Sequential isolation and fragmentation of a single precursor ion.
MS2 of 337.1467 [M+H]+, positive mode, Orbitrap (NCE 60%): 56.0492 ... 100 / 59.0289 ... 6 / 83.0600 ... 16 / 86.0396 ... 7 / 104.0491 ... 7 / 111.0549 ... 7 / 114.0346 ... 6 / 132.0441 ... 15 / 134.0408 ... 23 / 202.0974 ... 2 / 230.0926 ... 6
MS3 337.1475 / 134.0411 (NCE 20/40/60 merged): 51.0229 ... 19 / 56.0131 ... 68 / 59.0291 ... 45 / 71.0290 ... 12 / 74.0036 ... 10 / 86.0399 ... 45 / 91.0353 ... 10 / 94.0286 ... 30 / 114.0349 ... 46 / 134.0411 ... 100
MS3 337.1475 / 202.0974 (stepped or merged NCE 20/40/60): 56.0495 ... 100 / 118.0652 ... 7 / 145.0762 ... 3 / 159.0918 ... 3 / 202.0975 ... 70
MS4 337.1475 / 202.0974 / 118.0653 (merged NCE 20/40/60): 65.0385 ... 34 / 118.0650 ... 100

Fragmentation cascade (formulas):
C16H19F2N4O2+, minus C11H13N3O gives C5H6F2NO+
C16H19F2N4O2+, minus C5H7F2NO gives C11H12N3O+
Q: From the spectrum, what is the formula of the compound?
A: C16H18F2N4O2
Q: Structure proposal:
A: N1(C(=O)Nc2c(C)n(C)n(-c3ccccc3)c2=O)CCC(F)(F)C1
